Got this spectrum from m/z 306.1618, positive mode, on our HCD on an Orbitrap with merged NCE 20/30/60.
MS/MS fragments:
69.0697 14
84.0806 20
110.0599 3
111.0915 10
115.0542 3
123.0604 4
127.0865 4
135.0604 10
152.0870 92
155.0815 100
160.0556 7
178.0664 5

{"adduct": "[M+H]+", "neutral_mass": "305.1540", "precursor_ion": "C16H21FN3O2+", "formula": "C16H20FN3O2", "rdbe": "8", "groups": "lactam, urea, benzene ring, aryl fluoride", "smiles": "O=C1NCCCCC1NC(=O)N1CCc2c(F)cccc2C1"}
